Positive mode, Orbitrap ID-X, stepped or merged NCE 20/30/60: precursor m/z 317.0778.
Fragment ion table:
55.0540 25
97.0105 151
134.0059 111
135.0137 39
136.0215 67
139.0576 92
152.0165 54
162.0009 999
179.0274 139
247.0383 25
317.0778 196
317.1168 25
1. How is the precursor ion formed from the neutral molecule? [M+H]+
2. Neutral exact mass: 316.0704
3. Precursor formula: C16H17N2OS2+
4. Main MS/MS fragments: 179.0274 C8H7N2OS+; 162.0009 C8H4NOS+; 139.0576 C8H11S+; 136.0215 C7H6NS+; 134.0059 C7H4NS+
5. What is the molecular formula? C16H16N2OS2
6. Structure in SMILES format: C(=O)(NCC(C)(C)c1ccsc1)c1ccc2ncsc2c1
